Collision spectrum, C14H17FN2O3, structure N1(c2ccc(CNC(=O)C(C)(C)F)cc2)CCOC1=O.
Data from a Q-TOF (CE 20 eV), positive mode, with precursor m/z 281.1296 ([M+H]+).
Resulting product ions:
dominant: [176.072]
intermediate: [132.082; 176.070 [C10H10NO2+]; 176.076 [C10H9FN2+]; 177.094]
